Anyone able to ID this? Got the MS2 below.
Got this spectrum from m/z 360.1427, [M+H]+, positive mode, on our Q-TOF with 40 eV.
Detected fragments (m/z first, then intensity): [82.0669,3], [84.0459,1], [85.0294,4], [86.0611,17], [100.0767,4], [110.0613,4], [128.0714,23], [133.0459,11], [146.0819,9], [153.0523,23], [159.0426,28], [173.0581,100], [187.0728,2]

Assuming [M+H]+, subtracting the adduct gives 360.1427 - 1.0073 = 359.1354 Da for the neutral.
The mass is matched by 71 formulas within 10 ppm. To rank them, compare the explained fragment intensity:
C17H20F3NO4 +2.7 ppm, 100%
C15H17N7O4 +3.4 ppm, 100%
C13H19F2N7OS +4.0 ppm, 96%
C15H17F4N5O -4.2 ppm, 96%
C13H22N5O5P -1.2 ppm, 95%
Explained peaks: C17H20F3NO4 ties C15H17N7O4. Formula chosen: C17H20F3NO4 (+2.7 ppm, RDBE 7).
The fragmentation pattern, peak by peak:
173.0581 C9H8F3+, loss of C8H13NO4
159.0426 C8H6F3+, loss of C9H15NO4
146.0819 C6H12NO3+, loss of C11H9F3O
128.0714 C6H10NO2+, loss of C11H11F3O2
100.0767 C5H10NO+, loss of C12H11F3O3; methylene-morpholinium
86.0611 C4H8NO+, loss of C13H13F3O3
85.0294 C4H5O2+, loss of C13H16F3NO2
Proposed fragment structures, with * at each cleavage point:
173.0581 *C(C)c1ccc(C(F)(F)F)cc1
159.0426 *C(*)c1ccc(C(F)(F)F)cc1
146.0819 *N1CCOC(CC(=O)O)C1
100.0767 *CC1CN(*)CCO1
Our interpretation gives 2-(4-{3-[4-(trifluoromethyl)phenyl]butanoyl}morpholin-2-yl)acetic acid (C17H20F3NO4): CC(CC(=O)N1CCOC(CC(=O)O)C1)c1ccc(C(F)(F)F)cc1
